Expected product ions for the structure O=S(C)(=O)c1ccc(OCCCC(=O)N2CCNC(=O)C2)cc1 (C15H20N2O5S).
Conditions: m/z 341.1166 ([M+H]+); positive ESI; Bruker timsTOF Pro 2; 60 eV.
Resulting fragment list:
<pre>
[70.0294,0.03] C3H4NO+
[72.0451,0.03] C3H6NO+
[85.0526,0.02] C4H7NO+
[91.0543,0.04] C7H7+
[94.0416,0.05] C6H6O+
[97.0398,0.03] C4H5N2O+
[98.0602,0.03] C5H8NO+
[99.0557,1.00] C4H7N2O+
[101.0710,0.10] C4H9N2O+
[112.0759,0.26] C6H10NO+
[119.0495,0.03] C8H7O+
[139.0869,0.02] C7H11N2O+
[141.1030,0.07] C7H13N2O+
[161.0839,0.02] C10H11NO+
[169.0976,0.22] C8H13N2O2+
</pre>
Collision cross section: 162.8
